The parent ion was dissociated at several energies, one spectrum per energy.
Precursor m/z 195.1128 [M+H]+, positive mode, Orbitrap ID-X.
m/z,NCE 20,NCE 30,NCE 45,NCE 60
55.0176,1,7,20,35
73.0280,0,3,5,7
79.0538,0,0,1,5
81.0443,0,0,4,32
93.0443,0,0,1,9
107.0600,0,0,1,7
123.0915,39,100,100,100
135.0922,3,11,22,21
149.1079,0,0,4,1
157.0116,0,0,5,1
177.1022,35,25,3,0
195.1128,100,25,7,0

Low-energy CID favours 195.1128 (C10H15N2O2+), whereas high-energy CID favours 123.0915 (C7H11N2+).
fragments	177.1022 C10H13N2O+; 135.0922 C8H11N2+; 123.0915 C7H11N2+; 81.0443 C4H5N2+; 55.0176 C3H3O+
formula	C10H14N2O2
smiles	O=C(O)CCn1ncc2c1CCCC2
